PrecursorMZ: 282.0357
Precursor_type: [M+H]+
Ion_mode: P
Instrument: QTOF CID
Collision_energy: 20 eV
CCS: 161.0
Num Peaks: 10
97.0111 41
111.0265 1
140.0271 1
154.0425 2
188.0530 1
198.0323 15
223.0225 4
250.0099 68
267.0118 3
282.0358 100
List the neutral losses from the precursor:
CH4O (methanol) to 250.0099
Based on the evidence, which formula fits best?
C13H12ClNO2S
What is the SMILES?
COC(=O)c1ccc(NCc2ccsc2)cc1Cl
Substance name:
methyl 2-chloro-4-{[(thiophen-3-yl)methyl]amino}benzoate
